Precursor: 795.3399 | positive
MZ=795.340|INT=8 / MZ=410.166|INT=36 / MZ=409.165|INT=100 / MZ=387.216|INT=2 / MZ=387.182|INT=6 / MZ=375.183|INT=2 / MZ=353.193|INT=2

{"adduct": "[2M+Na]+", "formula": "C23H22N4O2", "instrument": "Bruker timsTOF Pro 2", "collision_energy": "20 eV", "ccs": "285.2"}
